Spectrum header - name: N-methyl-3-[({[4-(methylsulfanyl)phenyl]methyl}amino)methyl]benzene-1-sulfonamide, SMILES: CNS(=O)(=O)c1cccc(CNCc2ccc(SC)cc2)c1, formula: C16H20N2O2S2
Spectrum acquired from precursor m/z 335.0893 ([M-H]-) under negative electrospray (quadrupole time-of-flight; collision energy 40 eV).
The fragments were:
m/z 93.9968: 100.0 [CH4NO2S-] / m/z 108.0034: 14.5 [C6H4S-] / m/z 122.0206: 7.3 [C7H6S-] / m/z 123.0262: 22.3 [C7H7S-] / m/z 154.0121: 12.0 / m/z 155.0161: 9.0 [C7H7O2S-] / m/z 197.0378: 9.5 [C8H9N2O2S-] / m/z 228.0853: 16.9 [C14H14NS-]
CCS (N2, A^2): 178.0
